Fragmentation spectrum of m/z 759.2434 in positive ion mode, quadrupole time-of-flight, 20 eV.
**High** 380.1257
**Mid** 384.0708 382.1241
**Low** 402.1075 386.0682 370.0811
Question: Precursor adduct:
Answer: [2M+H]+
Question: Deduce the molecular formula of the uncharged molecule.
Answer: C15H20F3N3O3S
